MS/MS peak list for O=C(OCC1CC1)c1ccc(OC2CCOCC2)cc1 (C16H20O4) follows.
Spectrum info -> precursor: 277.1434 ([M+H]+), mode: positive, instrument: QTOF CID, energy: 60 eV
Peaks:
over 30%:
121.029, 93.034, 77.040
5 to 30%:
95.050, 65.040
up to 5%:
107.049, 67.055
